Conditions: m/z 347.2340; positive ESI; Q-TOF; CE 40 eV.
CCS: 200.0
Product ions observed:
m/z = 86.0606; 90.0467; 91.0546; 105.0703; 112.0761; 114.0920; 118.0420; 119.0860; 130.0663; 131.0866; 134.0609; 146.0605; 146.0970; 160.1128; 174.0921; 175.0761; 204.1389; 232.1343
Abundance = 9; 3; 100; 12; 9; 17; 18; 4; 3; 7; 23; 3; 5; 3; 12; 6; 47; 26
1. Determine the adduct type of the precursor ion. [M+H]+
2. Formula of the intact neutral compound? C20H30N2O3
3. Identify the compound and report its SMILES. CC1CN(C(=O)c2ccc(CNC3CCOCC3C)cc2)CC(C)O1
4. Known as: N-{[4-(2,6-dimethylmorpholine-4-carbonyl)phenyl]methyl}-3-methyloxan-4-amine
